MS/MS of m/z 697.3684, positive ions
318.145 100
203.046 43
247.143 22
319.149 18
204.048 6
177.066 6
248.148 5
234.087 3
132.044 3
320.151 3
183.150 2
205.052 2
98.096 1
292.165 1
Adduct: [2M+H]+
Formula: C17H24N4O4
Fragments: 318.145 C16H20N3O4+; 247.143 C14H19N2O2+; 203.046 C10H7N2O3+
Rdbe: 8
Smiles: CNC(=O)NC(=O)CNc1cccc(C(=O)N2CCC(CO)CC2)c1
Instrument: Bruker timsTOF Pro 2
Collision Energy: 60 eV
Ccs: 251.6
